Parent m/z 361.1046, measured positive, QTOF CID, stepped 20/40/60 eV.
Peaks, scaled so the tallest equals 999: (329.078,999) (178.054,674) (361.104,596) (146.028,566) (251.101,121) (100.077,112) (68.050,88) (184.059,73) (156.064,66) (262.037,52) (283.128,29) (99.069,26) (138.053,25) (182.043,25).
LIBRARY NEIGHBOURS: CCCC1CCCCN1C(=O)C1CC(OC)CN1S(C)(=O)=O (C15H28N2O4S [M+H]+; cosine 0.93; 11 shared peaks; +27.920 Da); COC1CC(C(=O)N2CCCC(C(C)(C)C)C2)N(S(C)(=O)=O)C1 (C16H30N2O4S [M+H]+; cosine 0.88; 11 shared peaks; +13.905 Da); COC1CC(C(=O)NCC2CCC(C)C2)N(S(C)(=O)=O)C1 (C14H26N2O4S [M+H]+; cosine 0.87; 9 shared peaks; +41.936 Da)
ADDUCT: [M+H]+
FORMULA: C12H19F3N2O5S
SMILES: COC1CC(C(=O)N2CCC(O)(C(F)(F)F)C2)N(S(C)(=O)=O)C1
